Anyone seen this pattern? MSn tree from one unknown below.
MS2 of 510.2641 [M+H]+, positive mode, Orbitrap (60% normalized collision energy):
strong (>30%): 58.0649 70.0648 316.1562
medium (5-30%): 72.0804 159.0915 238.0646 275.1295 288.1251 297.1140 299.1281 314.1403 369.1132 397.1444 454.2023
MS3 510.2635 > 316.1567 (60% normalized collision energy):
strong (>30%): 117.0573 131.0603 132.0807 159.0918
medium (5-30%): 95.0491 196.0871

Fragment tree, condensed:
C26H36N7O2S+ -(C7H18N2O2S)-> C19H18N5+
Composition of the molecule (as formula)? C26H35N7O2S
Likely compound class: Piperazines
What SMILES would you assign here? c1(Nc2nc(Nc3ccc(N4CCN(C)CC4)cc3)ncc2C)cccc(S(=O)(=O)NC(C)(C)C)c1
